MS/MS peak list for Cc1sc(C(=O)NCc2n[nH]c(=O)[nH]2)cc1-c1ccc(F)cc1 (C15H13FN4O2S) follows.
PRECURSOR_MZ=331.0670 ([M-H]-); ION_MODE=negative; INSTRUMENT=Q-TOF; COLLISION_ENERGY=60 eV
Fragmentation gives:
68.0141 110
69.0120 74
89.0403 66
96.0039 139
96.0193 51 C3H2N3O-
151.0016 139
159.0615 618
189.0169 108 C11H6FS-
190.0252 999 C11H7FS-
190.0315 140
191.0418 93
192.0372 48
